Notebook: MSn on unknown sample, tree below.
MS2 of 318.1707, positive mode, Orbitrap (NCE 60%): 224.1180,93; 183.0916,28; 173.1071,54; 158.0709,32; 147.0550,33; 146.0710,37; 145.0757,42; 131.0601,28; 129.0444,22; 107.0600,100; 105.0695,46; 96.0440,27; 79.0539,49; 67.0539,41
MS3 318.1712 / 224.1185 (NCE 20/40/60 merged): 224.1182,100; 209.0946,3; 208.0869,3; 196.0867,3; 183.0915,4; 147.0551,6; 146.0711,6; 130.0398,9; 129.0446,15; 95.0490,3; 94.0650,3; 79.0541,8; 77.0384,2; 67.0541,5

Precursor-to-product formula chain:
C19H20N5+, minus C5H6N2 gives C14H14N3+
1. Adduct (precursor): [M+H]+
2. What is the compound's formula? C19H19N5
3. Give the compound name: 2-[5-(pyridin-2-yl)-octahydropyrrolo[3,4-b]pyrrol-1-yl]quinoxaline
4. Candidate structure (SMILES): c1ccnc(N2CC3CCN(c4cnc5ccccc5n4)C3C2)c1
